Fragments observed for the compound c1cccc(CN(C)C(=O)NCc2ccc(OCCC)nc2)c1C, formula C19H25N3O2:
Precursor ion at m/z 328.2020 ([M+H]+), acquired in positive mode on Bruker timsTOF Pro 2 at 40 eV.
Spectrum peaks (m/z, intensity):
ms2 = [(105.0702, 25), (108.0446, 4), (133.0401, 11), (151.0506, 100)]
Ion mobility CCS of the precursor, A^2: 184.3
